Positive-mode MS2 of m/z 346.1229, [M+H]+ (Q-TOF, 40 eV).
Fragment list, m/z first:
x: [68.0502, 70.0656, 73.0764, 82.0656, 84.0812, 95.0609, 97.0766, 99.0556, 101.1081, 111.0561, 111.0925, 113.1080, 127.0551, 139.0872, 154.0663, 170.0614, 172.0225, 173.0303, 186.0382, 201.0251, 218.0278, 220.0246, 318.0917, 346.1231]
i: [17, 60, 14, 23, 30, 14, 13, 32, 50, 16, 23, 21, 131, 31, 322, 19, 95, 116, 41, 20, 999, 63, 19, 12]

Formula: C17H19N3O3S
Smiles: CNC1CCN(C(=O)CN2c3cccc4cccc(c34)S2(=O)=O)C1
